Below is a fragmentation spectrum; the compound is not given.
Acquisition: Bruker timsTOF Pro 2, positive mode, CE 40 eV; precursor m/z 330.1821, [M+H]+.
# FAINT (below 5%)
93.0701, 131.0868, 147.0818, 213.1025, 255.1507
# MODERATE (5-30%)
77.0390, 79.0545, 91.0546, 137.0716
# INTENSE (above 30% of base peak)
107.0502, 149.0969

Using [M+H]+, the arithmetic 330.1821 - 1.0073 gives 329.1748 Da for M.
Neutral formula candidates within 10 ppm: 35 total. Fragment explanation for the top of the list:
C11H23N9OS +0.6 ppm, 99%
C16H28NO4P -2.3 ppm, 100%
C18H23N3O3 +2.7 ppm, 100%
C12H24N7O2P +5.8 ppm, 100%
C11H20FN9O2 +7.4 ppm, 100%
Candidate C18H23N3O3 preferred (+2.7 ppm, RDBE 9); candidates such as C16H28NO4P achieve the same coverage only with more heteroatom kinds.
Product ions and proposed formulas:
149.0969 C10H13O+, loss of C8H11N3O2
137.0716 C7H9N2O+, loss of C11H15NO2
107.0502 C7H7O+, loss of C11H17N3O2
93.0701 C7H9+, loss of C11H15N3O3
91.0546 C7H7+, loss of C11H17N3O3; benzyl/tropylium
79.0545 C6H7+, loss of C12H17N3O3
77.0390 C6H5+, loss of C12H19N3O3; phenyl
The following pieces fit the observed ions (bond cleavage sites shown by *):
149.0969 *Cc1cccc(OCCC)c1
137.0716 *Cn1cc2c(n1)CCOC2
93.0701 *Cc1cccc(*)c1
91.0546 *Cc1cccc(*)c1
Result: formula C18H23N3O3, SMILES C(NC(=O)Cn1cc2c(n1)CCOC2)c1cccc(OCCC)c1
